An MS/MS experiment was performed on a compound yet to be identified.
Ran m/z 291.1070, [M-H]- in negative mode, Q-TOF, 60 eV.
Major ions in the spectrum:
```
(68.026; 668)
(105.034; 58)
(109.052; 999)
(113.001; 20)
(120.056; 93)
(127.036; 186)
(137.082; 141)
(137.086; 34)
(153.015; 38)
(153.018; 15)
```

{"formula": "C14H14F2N4O", "smiles": "O=C(Cc1cccc(F)c1F)NC1(c2nnc[nH]2)CCC1"}
